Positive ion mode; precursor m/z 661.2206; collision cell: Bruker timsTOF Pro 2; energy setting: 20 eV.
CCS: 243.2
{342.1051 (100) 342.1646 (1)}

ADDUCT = [2M+Na]+
FORMULA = C16H18FN3OS
